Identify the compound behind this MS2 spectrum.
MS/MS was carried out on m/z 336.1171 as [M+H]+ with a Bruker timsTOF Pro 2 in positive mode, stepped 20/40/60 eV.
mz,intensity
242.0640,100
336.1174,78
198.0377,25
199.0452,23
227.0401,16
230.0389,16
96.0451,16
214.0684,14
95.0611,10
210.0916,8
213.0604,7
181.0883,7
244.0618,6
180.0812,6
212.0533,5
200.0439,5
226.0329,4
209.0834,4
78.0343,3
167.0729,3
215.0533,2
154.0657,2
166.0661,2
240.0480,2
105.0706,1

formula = C19H17N3OS
smiles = Cc1ccc(Sc2ncccc2C(=O)Nc2ccncc2)cc1C
